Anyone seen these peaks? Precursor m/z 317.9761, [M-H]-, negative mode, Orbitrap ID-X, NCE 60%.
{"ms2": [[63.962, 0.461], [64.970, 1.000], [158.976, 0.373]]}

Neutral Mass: 318.9837
Formula: C12H11Cl2NO3S
Precursor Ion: C12H10Cl2NO3S-
Fragments: 64.970 HO2S-; 63.962 O2S-
Smiles: Cc1cc(Cl)c(Cl)cc1S(=O)(=O)NCc1ccco1
